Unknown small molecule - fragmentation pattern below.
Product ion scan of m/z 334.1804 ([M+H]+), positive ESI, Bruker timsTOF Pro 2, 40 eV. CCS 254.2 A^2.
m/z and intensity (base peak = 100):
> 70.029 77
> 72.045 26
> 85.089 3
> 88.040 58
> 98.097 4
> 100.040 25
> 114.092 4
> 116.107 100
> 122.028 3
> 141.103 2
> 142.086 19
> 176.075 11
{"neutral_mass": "333.1722", "formula": "C14H27N3O4S", "rdbe": "3", "groups": "sulfonamide, urea, piperidine, morpholine", "smiles": "CCC1COCCN1C(=O)NCC1CCN(S(C)(=O)=O)CC1"}
